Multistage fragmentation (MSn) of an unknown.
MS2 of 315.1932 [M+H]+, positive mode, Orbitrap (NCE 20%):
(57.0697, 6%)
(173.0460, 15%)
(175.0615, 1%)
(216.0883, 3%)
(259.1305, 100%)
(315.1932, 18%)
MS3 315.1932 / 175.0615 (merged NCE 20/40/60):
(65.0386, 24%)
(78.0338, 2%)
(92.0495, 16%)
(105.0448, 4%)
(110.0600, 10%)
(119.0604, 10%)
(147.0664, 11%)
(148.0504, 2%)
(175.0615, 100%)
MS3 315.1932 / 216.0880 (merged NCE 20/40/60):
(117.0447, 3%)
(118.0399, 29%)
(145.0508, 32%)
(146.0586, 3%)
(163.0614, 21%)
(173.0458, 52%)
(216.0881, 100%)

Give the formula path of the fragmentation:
C16H23N6O+, minus C8H16N2 gives C8H7N4O+
C16H23N6O+, minus C6H13N gives C10H10N5O+
Elemental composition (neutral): C16H22N6O. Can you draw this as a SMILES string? CC(C)(C)N1CCN(C(=O)c2ccc(-c3nc[nH]n3)nc2)CC1.
